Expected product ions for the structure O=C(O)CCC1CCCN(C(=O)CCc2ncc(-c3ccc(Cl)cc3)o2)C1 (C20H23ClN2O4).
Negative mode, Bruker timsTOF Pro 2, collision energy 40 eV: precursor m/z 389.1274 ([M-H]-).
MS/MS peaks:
short at m/z 188.0271 [C11H7ClN-] / 204.0223 [C11H7ClNO-] / 345.1376 [C19H22ClN2O2-] / 389.1282 [C20H22ClN2O4-].
medium at m/z 135.9958 / 178.0061 [C9H5ClNO-] / 206.0380 [C11H9ClNO-].
tall at m/z 156.1028 [C8H14NO2-].
CCS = 192.5
